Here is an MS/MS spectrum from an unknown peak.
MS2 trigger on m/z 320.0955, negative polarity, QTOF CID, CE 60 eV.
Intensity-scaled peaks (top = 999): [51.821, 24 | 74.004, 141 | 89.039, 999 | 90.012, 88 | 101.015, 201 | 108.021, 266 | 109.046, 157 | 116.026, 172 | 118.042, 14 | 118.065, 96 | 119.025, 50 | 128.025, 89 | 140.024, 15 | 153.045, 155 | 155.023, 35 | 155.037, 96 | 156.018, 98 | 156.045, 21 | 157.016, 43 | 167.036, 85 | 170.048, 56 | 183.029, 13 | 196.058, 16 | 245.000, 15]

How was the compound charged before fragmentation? [M-H]-. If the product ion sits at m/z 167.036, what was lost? C8H8FNO. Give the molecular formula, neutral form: C17H12FN5O. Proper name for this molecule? N-[1-(3-cyanopyridin-2-yl)-1H-pyrazol-4-yl]-2-fluoro-4-methylbenzamide. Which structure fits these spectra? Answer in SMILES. Cc1ccc(C(=O)Nc2cnn(-c3ncccc3C#N)c2)c(F)c1.
